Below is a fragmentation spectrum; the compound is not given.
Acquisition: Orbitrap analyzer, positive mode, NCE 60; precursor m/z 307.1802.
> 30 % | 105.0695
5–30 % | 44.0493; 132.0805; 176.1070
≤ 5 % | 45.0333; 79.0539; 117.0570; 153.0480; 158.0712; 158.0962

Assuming [M+H]+, subtracting the adduct gives 307.1802 - 1.0073 = 306.1729 Da for the neutral.
A 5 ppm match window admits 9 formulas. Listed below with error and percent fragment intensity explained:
C10H20F2N8O +0.4 ppm, 91%
C20H22N2O -0.9 ppm, 99%
C13H19FN8 +4.1 ppm, 82%
C17H23FN2O2 -4.7 ppm, 99%
Coverage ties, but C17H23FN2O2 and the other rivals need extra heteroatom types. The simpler C20H22N2O is right (-0.9 ppm; RDBE 11).
Peak-by-peak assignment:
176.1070 C11H14NO+, loss of C9H9N
158.0962 C11H12N+, loss of C9H11NO
132.0805 C9H10N+, loss of C11H13NO
105.0695 C8H9+, loss of C12H14N2O
44.0493 C2H6N+, loss of C18H17NO
Note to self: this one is Cc1cccc(CC(=O)NCCn2c(C)cc3ccccc32)c1, C20H22N2O.
